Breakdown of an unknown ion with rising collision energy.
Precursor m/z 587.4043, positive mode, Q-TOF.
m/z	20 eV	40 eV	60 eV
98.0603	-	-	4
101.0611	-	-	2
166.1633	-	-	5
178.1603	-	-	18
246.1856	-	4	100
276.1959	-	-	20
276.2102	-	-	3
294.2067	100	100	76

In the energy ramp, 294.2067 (C17H28NO3+) starts as the base peak and 246.1856 (C16H24NO+) ends as it.
ADDUCT	[2M+H]+
FRAGMENTS	294.2067 C17H28NO3+, 276.1959 C17H26NO2+, 246.1856 C16H24NO+, 178.1603 C12H20N+
FORMULA	C17H27NO3
SMILES	C1CC(O)(C(=O)NCC2C3CC4CC(C3)CC2C4)CCO1
NAME	N-[(adamantan-2-yl)methyl]-4-hydroxyoxane-4-carboxamide
